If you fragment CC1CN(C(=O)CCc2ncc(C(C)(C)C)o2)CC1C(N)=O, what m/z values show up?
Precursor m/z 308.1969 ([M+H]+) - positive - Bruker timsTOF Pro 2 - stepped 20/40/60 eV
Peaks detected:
308.198	89
180.103	100
162.092	5
152.108	2
135.081	3
134.097	8
129.103	2
112.076	2
100.040	10
98.097	11
96.081	2
81.070	19
79.055	8
77.039	2
CCS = 178.1
